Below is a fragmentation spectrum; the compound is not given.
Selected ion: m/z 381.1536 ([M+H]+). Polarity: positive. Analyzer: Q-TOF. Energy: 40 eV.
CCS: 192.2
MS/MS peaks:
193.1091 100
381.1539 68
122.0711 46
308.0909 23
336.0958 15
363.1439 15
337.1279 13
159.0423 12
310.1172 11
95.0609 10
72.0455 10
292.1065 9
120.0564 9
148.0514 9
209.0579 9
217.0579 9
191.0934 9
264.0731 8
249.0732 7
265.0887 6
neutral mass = 380.1460
fragments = 363.1439 C18H18F3N4O+; 336.0958 C16H13F3N3O2+; 122.0711 C6H8N3+
formula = C18H19F3N4O2
smiles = CCNC(=O)c1ccc(N2CCOC(c3cccc(C(F)(F)F)c3)C2)nn1
